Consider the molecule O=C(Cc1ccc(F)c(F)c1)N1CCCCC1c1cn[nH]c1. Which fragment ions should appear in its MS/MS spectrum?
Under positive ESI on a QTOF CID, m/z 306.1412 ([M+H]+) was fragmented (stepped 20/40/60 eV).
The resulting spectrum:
mz[80.050]=12,
mz[81.046]=39,
mz[84.081]=100,
mz[101.020]=5,
mz[107.061]=18,
mz[108.081]=5,
mz[123.092]=8,
mz[127.036]=85,
mz[135.092]=94,
mz[152.119]=71,
mz[238.104]=52,
mz[306.142]=51
